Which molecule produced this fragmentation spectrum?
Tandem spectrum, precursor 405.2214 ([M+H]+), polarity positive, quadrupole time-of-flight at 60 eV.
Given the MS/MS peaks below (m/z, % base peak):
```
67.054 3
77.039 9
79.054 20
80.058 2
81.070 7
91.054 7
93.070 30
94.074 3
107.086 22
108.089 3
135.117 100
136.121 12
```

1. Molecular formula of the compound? C22H32N2O3S
2. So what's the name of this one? 1-(adamantan-1-yl)-4-(2-methoxy-5-methylbenzenesulfonyl)piperazine
3. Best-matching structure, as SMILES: S(=O)(=O)(c1cc(C)ccc1OC)N1CCN(C23CC4CC(CC(C4)C2)C3)CC1
